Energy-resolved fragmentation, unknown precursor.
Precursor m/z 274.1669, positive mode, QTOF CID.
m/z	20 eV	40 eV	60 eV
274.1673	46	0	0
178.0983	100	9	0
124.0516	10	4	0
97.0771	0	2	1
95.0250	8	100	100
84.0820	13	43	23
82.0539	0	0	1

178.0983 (C9H12N3O+) rules the low-energy spectrum, and 95.0250 (C4H3N2O+) rules the high-energy one.
Question: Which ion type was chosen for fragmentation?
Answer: [M+H]+
Question: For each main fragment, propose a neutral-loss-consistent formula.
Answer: 178.0983 C9H12N3O+, 124.0516 C5H6N3O+, 95.0250 C4H3N2O+, 84.0820 C5H10N+
Question: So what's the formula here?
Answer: C14H19N5O
Question: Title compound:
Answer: 3-(2-ethyl-1H-imidazol-1-yl)-1-(1H-pyrazole-3-carbonyl)piperidine
Question: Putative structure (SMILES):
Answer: CCc1nccn1C1CCCN(C(=O)c2cc[nH]n2)C1
